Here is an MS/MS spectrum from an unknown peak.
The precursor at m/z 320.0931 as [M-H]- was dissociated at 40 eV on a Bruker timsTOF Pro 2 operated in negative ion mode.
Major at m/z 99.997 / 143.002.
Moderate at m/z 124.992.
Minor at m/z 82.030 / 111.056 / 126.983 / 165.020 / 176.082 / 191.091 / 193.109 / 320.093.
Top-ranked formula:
C14H16ClN5O2
Predicted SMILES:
Cn1cncc1C1NC(=O)CCC1NC(=O)c1cc(Cl)c[nH]1
